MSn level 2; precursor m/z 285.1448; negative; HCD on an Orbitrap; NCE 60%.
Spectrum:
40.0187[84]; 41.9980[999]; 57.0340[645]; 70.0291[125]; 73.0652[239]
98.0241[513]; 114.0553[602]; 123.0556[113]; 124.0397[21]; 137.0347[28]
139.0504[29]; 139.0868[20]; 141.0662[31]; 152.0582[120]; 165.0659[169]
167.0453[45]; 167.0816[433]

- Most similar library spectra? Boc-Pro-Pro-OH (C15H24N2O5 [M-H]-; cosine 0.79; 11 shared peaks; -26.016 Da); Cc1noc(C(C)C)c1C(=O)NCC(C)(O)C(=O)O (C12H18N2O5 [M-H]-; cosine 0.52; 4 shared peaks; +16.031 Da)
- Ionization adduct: [M-H]-
- Best-fit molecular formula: C13H22N2O5
- Diagnostic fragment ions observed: 41.9980 = cyanate
- Functional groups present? carboxylic acid, amide, carbamate, pyrrolidine
- What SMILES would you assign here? CC(NC(=O)OC(C)(C)C)C(=O)N1CCCC1C(=O)O
- Name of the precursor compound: Boc-ala-pro-oh
